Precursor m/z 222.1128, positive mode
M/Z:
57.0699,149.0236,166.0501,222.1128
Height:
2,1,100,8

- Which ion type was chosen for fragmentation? [M+H]+
- Write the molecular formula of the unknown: C12H15NO3
- Calculated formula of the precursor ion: C12H16NO3+
- What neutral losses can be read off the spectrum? C4H8 (butene) to 166.0501
- Report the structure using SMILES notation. CC(C)(C)NC(=O)c1ccc(C(=O)O)cc1
- Instrument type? Orbitrap ID-X
- CE: NCE 15%
